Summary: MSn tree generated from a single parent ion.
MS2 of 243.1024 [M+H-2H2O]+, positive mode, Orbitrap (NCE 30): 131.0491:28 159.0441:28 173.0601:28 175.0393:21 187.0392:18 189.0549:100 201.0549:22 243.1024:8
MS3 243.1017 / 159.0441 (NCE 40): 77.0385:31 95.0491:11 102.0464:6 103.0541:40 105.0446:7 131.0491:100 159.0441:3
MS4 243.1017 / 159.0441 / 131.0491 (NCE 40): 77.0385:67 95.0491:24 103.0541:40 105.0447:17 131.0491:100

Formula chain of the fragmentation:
C15H15O3+, minus C5H8O gives C10H7O2+, minus CO gives C9H7O+
{"formula": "C15H18O5", "class": "Phenylpropanoids and polyketides / Coumarins and derivatives", "smiles": "COc1ccc2ccc(=O)oc2c1CC(O)C(C)(C)O", "name": "Meranzin", "reported_from": "Murraya paniculata, Phebalium tuberculosum and others"}
